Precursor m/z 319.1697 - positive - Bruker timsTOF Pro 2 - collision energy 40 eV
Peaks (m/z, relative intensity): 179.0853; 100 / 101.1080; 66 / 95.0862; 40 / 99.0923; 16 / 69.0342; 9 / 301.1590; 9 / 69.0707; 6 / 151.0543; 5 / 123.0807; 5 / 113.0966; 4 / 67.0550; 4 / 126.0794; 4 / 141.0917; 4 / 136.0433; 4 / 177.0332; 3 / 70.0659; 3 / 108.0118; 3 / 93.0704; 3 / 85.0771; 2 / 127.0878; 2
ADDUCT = [M+H]+
NEUTRAL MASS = 318.1613
PRECURSOR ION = C14H27N2O4S+
FRAGMENTS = 301.1590 C14H25N2O3S+; 123.0807 C8H11O+; 113.0966 C7H13O+; 101.1080 C5H13N2+; 99.0923 C5H11N2+; 95.0862 C7H11+; 69.0707 C5H9+; 69.0342 C4H5O+
NEUTRAL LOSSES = H2O (water) to 301.1590
FORMULA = C14H26N2O4S
RDBE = 3
GROUPS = amide; sulfonamide
SMILES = C1CN(C(=O)C2CCOC2C(C)C)CCCN1S(C)(=O)=O
NAME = 1-methanesulfonyl-4-[2-(propan-2-yl)oxolane-3-carbonyl]-1,4-diazepane
